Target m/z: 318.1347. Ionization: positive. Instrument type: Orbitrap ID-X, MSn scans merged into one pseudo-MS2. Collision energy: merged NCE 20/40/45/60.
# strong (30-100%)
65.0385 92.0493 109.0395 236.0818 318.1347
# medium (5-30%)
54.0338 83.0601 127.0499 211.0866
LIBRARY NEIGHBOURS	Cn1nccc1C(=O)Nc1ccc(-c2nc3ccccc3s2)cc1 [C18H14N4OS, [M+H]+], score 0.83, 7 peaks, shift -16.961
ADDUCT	[M+H]+
FORMULA	C18H15N5O
SMILES	Cn1ccc(C(=O)Nc2ccc(-c3nc4ccccc4[nH]3)cc2)n1
